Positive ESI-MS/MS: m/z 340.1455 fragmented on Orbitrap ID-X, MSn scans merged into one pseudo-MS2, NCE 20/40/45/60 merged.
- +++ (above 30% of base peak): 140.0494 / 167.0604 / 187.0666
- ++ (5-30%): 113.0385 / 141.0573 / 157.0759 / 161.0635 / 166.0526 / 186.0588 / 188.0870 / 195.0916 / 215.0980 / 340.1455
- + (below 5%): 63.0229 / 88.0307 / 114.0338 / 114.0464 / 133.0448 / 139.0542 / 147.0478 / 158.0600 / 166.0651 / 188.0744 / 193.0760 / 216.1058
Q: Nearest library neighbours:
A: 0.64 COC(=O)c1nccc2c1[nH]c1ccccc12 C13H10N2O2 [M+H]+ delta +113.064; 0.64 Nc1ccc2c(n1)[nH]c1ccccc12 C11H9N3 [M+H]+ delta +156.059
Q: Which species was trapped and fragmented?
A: [M+H]+
Q: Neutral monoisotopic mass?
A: 339.1383
Q: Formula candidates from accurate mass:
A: C19H18FN3O2 (-0.2 ppm), C10H20F2N7O2P (-0.6 ppm), C12H23F5NO2P (-1.3 ppm), C14H18F5N3O (+3.6 ppm); 27 CHNOPSFCl formulas within 5 ppm
Q: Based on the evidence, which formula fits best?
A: C19H18FN3O2
Q: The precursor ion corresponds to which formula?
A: C19H19FN3O2+
Q: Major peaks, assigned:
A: 187.0666 C11H8FN2+; 167.0604 C11H7N2+; 140.0494 C10H6N+
Q: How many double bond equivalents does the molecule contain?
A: 12
Q: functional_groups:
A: amide; benzene ring; pyridine; pyrrolidine; furan; aryl fluoride
Q: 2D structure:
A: O=C(NCc1ccco1)C1CCCN1c1ccnc2c(F)cccc12
